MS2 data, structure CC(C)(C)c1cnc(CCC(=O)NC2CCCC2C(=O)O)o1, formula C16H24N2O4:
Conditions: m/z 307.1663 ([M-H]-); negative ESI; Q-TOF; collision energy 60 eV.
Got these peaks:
strong (>30%): 128.0720 [C6H10NO2-] 138.0436 [C6H6N2O2-] 134.0976 [C9H12N-] 152.1081 [C9H14NO-] 66.0360 [C4H4N-]
medium (5-30%): 100.0785 [C5H10NO-] 97.0411 83.0508 [C5H7O-] 124.0778 [C7H10NO-] 195.1160 94.0301 [C5H4NO-] 110.0612 [C6H8NO-]
